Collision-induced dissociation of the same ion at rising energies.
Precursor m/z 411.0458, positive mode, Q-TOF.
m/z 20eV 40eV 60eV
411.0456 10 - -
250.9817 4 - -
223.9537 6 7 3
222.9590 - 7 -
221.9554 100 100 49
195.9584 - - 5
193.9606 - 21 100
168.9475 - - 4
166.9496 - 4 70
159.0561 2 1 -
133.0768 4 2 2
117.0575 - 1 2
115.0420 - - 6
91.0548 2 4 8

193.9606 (C8H5BrN+) becomes the base peak at high energy, while 221.9554 (C9H5BrNO+) holds that role at low energy.
ADDUCT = [M+H]+
FRAGMENTS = 221.9554 C9H5BrNO+; 193.9606 C8H5BrN+
FORMULA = C19H15BrN4O2
SMILES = O=C(NCc1nc(Cc2ccccc2)no1)c1[nH]c2ccccc2c1Br
